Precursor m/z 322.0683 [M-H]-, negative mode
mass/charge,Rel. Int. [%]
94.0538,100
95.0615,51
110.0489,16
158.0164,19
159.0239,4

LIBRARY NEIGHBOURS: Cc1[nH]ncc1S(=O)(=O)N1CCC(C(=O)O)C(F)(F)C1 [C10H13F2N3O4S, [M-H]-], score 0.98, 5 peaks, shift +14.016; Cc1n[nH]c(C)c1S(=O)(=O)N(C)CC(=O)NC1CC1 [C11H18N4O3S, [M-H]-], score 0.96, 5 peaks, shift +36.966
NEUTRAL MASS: 323.0751
FORMULA: C11H15F2N3O4S
FRAGMENTS: 159.0239 C5H7N2O2S-, 95.0615 C5H7N2-, 94.0538 C5H6N2-
SMILES: Cc1n[nH]c(C)c1S(=O)(=O)N1CCC(C(=O)O)C(F)(F)C1
INSTRUMENT: Bruker timsTOF Pro 2
COLLISION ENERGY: 60 eV
CCS: 165.6
